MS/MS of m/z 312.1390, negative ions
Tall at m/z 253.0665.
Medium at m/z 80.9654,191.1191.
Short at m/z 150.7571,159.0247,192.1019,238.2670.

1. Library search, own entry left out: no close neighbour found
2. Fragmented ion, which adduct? [M-H]-
3. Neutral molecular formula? C14H23N3O3S
4. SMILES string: C(CNS(=O)(=O)NC(C)C)NC(=O)c1ccc(CC)cc1
5. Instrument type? Bruker timsTOF Pro 2
6. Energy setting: 20 eV
7. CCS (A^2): 197.8
